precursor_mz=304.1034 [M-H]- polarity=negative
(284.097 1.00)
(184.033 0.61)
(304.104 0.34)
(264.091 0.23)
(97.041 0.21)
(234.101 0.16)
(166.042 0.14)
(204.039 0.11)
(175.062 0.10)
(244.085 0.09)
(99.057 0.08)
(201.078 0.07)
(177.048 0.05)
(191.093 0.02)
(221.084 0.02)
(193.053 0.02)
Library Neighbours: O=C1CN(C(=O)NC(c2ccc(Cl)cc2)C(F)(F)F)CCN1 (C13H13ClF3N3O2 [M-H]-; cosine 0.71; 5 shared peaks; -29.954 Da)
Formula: C11H14F3N5O2
Precursor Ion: C11H13F3N5O2-
Fragments: 284.097 C11H12F2N5O2-, 264.091 C11H11FN5O2-, 234.101 C10H12N5O2-, 204.039 C7H5F3N3O-, 184.033 C7H4F2N3O-, 175.062 C8H7N4O-, 166.042 C7H5FN3O-, 97.041 C4H5N2O-
Smiles: Cn1cc(C(NC(=O)N2CCNC(=O)C2)C(F)(F)F)cn1
Instrument: Bruker timsTOF Pro 2
Collision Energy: 20 eV
